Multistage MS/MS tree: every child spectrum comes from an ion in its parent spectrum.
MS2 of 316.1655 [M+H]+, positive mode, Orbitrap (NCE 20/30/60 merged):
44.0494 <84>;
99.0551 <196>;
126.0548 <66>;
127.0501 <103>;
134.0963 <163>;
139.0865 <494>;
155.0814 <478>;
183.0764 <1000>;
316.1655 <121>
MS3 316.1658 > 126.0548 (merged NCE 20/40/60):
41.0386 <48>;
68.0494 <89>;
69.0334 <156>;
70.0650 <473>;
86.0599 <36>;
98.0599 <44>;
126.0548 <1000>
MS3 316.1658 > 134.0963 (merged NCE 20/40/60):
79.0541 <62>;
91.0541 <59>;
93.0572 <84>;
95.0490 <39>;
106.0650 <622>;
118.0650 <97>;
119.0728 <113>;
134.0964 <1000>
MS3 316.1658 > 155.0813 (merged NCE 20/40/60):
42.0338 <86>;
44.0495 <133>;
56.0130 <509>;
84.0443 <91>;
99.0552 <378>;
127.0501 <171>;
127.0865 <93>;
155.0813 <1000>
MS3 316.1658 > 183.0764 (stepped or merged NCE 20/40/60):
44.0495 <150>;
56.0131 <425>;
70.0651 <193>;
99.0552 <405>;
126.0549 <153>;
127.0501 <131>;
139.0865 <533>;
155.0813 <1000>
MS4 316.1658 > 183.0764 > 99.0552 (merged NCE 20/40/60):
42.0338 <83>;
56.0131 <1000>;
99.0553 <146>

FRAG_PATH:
C17H22N3O3+ -(C11H14N2O)-> C6H8NO2+
C17H22N3O3+ -(C8H10N2O3)-> C9H12N+
C17H22N3O3+ -(C10H11NO)-> C7H11N2O2+
C17H22N3O3+ -(C9H11N)-> C8H11N2O3+ -(C4H4O2)-> C4H7N2O+
formula	C17H21N3O3
name	1-methyl-3-[4-(2-methyl-2,3-dihydro-1H-indol-1-yl)-4-oxobutyl]imidazolidine-2,4-dione
smiles	CC1Cc2ccccc2N1C(=O)CCCN1C(=O)CN(C)C1=O
